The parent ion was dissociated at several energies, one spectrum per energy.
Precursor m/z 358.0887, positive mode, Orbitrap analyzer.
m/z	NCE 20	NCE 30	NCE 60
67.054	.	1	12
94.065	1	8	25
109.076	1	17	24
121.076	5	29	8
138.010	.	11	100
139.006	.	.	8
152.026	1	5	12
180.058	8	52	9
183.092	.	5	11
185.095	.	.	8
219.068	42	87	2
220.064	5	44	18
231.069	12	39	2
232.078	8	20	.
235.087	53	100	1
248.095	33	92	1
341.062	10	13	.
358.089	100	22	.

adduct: [M+H]+
formula: C17H16ClN5S
smiles: c1sc(CNc2cnn(-c3ccccc3Cl)c2C(C)C)nc1C#N
